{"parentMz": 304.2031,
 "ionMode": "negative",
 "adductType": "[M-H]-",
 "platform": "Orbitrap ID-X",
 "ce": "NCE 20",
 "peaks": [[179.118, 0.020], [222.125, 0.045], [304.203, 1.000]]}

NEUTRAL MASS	305.2103
CANDIDATE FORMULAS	C17H27N3O2 (+0.2 ppm), C10H27N9S (-2.1 ppm), C12H28ClN7 (+3.0 ppm), C14H28FN3O3 (-3.6 ppm)
FORMULA	C17H27N3O2
FRAGMENTS	222.125 C11H16N3O2-
GROUPS	pyrimidine
SMILES	C1CCCC(n2c(NC)cc(=O)n(C3CCCCC3)c2=O)C1
NAME	1,3-dicyclohexyl-6-(methylamino)-2,4(1H,3H)-pyrimidinedione
